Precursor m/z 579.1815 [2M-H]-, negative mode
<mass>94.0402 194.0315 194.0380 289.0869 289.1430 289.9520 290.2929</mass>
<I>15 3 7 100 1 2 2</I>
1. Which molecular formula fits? C14H15ClN4O
2. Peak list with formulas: 289.0869 C14H14ClN4O-, 194.0380 C10H9ClNO-, 94.0402 C4H4N3-
3. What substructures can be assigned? amide, benzene ring, aryl chloride
4. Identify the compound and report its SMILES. n1[nH]cnc1C(C)NC(=O)C1CC1c1cccc(Cl)c1
5. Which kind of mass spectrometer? Bruker timsTOF Pro 2
6. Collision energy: stepped 20/40/60 eV
7. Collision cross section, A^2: 250.4
